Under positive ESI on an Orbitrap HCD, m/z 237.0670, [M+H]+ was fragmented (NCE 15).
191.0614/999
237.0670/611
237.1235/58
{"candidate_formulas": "C11H9FN2O3 (0.0 ppm), C8H14Cl2N4 (+0.7 ppm), C9H11F3N2S (+0.9 ppm), C13H13ClO2 (-2.9 ppm); 12 CHNOPSFCl formulas within 5 ppm", "formula": "C11H9FN2O3", "fragments": "191.0614 C10H8FN2O+", "rdbe": "8", "smiles": "O=C(O)Cc1cc(=O)n(-c2ccc(F)cc2)[nH]1", "name": "2-[1-(4-fluorophenyl)-5-oxo-2,5-dihydro-1H-pyrazol-3-yl]acetic acid"}
